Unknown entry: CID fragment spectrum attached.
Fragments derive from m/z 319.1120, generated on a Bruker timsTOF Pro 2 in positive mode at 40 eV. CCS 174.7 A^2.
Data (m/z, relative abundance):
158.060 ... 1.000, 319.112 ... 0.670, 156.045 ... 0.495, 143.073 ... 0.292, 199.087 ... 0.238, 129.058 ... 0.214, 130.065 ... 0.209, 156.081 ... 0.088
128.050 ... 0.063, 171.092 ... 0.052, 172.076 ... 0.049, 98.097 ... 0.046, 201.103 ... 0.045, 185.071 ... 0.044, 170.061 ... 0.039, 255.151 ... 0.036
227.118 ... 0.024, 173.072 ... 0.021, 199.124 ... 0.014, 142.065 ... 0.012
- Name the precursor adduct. [M+H]+
- Neutral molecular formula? C16H18N2O3S
- In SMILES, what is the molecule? CC1CCS(=O)(=O)CCN1C(=O)c1cccc2cnccc12
